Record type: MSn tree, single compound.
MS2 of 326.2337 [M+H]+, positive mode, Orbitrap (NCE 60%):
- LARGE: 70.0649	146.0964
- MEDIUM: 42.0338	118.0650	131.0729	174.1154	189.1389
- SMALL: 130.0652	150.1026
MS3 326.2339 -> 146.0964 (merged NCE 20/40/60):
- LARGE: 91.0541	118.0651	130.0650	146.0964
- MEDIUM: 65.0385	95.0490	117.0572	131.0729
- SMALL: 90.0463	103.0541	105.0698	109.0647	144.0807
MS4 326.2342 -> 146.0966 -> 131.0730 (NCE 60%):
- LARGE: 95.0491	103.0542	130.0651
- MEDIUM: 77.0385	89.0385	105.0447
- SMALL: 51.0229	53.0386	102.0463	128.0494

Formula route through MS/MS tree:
C19H28N5+ -(C9H16N4)-> C10H12N+ -(CH3)-> C9H9N+
{"formula": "C19H27N5", "class": "Diazinanes / Piperazines", "name": "Dapiprazole", "smiles": "Cc1ccccc1N1CCN(CCc2nnc3n2CCCC3)CC1"}
